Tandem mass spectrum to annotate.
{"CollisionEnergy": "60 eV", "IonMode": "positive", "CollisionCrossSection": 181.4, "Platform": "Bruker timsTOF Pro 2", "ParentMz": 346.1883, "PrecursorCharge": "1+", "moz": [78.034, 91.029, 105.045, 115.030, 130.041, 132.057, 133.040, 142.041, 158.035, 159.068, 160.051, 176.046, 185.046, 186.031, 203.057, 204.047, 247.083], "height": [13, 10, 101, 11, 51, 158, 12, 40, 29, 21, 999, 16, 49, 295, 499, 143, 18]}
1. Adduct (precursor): [M+H]+
2. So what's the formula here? C17H23N5O3
3. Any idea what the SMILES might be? Cc1cc(C(=O)NCCN2CCCCC2C)nc2nc(O)[nH]c(=O)c12
4. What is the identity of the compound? 2-hydroxy-5-methyl-N-[2-(2-methylpiperidin-1-yl)ethyl]-4-oxo-3H,4H-pyrido[2,3-d]pyrimidine-7-carboxamide
